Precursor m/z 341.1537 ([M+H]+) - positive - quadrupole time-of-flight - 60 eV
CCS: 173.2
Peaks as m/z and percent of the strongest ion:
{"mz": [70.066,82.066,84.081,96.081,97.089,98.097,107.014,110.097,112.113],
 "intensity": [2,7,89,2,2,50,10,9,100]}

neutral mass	340.1457
formula	C16H24N2O4S
smiles	CN(CC1CCCN1CC)S(=O)(=O)c1cccc2c1OCCO2
name	N-[(1-ethylpyrrolidin-2-yl)methyl]-N-methyl-2,3-dihydro-1,4-benzodioxine-5-sulfonamide
